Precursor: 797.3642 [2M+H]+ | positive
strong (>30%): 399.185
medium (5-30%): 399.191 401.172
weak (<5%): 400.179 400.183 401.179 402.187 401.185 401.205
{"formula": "C21H26N4O2S", "instrument": "Bruker timsTOF Pro 2", "collision_energy": "40 eV", "ccs": "265.7"}
